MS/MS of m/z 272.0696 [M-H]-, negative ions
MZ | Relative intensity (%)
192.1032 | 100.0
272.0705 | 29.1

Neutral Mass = 273.0768
Formula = C12H16ClNO4
Fragments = 192.1032 C11H14NO2-
Smiles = c1(C(=O)N(CC(=O)O)CC(C)(C)C)ccc(Cl)o1
Name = 2-[1-(5-chlorofuran-2-yl)-N-(2,2-dimethylpropyl)formamido]acetic acid
Instrument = Bruker timsTOF Pro 2
Collision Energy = 20 eV
Ccs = 164.7
